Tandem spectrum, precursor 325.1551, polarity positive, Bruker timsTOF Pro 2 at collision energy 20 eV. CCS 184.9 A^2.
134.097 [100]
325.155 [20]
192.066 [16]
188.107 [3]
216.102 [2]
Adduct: [M+H]+
Neutral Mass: 324.1474
Candidate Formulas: C10H22FN6O3P (+1.0 ppm), C19H20N2O3 (+1.3 ppm), C14H29ClN2S2 (+5.4 ppm); 42 CHNOPSFCl formulas within 10 ppm
Formula: C19H20N2O3
Smiles: C1(=O)CC(C(=O)Nc2ccc(O)cc2)CN1c1ccc(CC)cc1
